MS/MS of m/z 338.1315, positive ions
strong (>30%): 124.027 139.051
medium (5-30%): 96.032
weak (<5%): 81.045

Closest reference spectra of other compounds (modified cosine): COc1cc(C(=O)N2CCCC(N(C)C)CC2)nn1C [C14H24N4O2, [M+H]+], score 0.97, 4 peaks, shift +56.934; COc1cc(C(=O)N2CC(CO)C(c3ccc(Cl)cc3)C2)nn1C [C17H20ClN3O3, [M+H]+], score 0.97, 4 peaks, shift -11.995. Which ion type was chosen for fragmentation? [M+H]+. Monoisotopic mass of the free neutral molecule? 337.1238. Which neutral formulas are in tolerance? C16H17F2N3O3 (+1.3 ppm), C11H15N9O4 (-1.4 ppm), C19H16FN3O2 (+4.7 ppm), C12H23ClF3NO4 (-7.6 ppm), C14H16F5N3O (+8.5 ppm); 61 CHNOPSFCl formulas within 10 ppm. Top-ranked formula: C16H17F2N3O3. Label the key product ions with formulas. 96.032 C4H4N2O+, 81.045 C4H5N2+. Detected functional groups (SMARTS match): amide, alcohol, methoxy, benzene ring, pyrrolidine, pyrazole, aryl fluoride. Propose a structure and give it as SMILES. Cn1nc(C(=O)N2CC(O)CC2c2ccc(F)c(F)c2)cc1OC. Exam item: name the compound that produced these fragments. 5-(3,4-difluorophenyl)-1-(5-methoxy-1-methyl-1H-pyrazole-3-carbonyl)pyrrolidin-3-ol. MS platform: Bruker timsTOF Pro 2. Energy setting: 60 eV. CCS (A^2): 172.6.
